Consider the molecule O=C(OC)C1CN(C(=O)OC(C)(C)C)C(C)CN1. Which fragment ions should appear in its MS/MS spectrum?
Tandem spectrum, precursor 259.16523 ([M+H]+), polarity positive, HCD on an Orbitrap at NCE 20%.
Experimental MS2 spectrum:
159.11275 (int. 100)
99.09158 (int. 16)
203.10269 (int. 12)
157.09717 (int. 4)
